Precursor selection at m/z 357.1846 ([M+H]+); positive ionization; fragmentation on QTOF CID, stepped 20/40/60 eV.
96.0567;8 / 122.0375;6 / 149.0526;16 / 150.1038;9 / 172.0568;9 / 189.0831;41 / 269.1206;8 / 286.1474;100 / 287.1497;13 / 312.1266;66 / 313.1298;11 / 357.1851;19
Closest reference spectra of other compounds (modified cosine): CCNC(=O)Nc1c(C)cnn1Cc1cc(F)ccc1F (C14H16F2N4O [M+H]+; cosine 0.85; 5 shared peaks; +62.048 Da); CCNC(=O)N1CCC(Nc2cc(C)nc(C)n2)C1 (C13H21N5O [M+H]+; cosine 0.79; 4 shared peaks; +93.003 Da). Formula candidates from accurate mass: C18H21FN6O (+3.5 ppm), C10H25FN8O3S (+5.3 ppm), C14H30Cl2N4O2 (+7.7 ppm); 56 CHNOPSFCl formulas within 10 ppm. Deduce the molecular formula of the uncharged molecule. C18H21FN6O. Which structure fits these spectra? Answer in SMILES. CCNC(=O)Nc1c[nH]nc1C1CCCN(c2cccc(F)c2C#N)C1.
